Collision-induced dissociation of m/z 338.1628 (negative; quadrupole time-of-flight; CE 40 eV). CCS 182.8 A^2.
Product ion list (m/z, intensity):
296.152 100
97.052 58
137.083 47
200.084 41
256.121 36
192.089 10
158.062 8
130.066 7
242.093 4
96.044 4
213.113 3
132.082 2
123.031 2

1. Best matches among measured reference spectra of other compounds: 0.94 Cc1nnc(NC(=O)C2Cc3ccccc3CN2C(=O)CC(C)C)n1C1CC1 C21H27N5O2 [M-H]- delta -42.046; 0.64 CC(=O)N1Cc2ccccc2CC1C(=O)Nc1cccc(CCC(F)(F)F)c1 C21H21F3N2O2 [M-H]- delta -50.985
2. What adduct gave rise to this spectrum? [M-H]-
3. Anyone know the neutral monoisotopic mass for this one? 339.1695
4. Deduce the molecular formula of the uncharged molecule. C18H21N5O2
5. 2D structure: CC(=O)N1Cc2ccccc2CC1C(=O)Nc1nnc(C)n1C1CC1
